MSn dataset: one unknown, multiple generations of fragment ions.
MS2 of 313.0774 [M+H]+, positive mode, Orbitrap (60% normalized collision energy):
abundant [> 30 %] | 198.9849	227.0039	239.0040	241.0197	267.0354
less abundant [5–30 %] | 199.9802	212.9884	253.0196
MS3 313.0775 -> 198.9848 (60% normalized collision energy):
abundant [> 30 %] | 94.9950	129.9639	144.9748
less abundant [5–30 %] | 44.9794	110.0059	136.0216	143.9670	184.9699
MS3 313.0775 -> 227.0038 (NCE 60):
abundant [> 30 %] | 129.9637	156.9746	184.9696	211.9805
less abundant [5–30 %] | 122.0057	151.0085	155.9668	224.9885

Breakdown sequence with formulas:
C14H18ClN2O2S+ -(C5H10O)-> C9H8ClN2OS+
Formula:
C14H17ClN2O2S
Deduced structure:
COc1ccc(Cl)c2sc(N3CCCC(CO)C3)nc12
